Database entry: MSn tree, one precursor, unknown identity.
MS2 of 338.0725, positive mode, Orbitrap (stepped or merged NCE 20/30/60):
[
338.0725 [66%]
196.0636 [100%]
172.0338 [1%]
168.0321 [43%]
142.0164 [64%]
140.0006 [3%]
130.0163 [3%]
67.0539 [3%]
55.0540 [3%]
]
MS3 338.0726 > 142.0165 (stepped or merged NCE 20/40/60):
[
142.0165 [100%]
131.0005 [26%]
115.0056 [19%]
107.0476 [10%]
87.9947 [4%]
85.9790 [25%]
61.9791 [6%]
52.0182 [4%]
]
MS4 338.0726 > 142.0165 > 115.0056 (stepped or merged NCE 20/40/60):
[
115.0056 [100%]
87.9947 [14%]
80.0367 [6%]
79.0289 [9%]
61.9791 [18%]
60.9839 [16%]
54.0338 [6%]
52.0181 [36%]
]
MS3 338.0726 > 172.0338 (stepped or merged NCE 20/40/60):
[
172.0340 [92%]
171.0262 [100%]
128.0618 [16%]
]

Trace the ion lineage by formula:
C15H17ClN3O2S+ -(C10H12O2S)-> C5H5ClN3+ -(CHN)-> C4H4ClN2+
C15H17ClN3O2S+ -(C4H9ClN3O2)-> C11H8S+
The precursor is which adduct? [M+H]+. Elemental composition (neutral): C15H16ClN3O2S. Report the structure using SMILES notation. O=S(=O)(c1ccccc1)C1CCN(c2ncc(Cl)cn2)CC1.
